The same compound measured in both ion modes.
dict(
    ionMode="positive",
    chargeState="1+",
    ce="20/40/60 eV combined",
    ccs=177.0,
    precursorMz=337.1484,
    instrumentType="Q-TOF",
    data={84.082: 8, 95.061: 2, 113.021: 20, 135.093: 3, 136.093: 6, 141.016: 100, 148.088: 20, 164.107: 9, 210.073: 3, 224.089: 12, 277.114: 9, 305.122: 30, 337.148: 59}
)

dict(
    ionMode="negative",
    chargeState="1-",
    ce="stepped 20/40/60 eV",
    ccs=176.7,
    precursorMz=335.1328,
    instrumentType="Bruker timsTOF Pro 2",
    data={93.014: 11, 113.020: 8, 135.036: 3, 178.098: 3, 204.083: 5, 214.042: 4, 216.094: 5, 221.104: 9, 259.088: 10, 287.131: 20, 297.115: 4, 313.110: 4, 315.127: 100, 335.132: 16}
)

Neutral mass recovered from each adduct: 336.1411 from 337.1484 as [M+H]+; 336.1401 from 335.1328 as [M-H]-.
Proposed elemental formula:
C16H18F2N4O2
Main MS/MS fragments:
from the [M+H]+ precursor, 305.122 C15H15F2N4O+, 224.089 C12H12F2NO+, 141.016 C7H3F2O+, 113.021 C6H3F2+, 84.082 C5H10N+
What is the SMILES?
COCc1n[nH]c(C2CCCCN2C(=O)c2cc(F)ccc2F)n1
Give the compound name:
1-(2,5-difluorobenzoyl)-2-[3-(methoxymethyl)-1H-1,2,4-triazol-5-yl]piperidine
